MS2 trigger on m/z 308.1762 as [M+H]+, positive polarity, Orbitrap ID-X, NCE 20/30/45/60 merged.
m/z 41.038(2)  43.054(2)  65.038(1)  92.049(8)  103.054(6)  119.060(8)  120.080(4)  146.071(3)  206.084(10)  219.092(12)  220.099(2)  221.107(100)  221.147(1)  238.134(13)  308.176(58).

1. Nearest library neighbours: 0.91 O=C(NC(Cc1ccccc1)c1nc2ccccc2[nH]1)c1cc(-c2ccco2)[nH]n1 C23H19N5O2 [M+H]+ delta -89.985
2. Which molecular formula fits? C19H21N3O
3. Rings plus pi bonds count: 11
4. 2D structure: CC(C)C(=O)NC(Cc1ccccc1)c1nc2ccccc2[nH]1
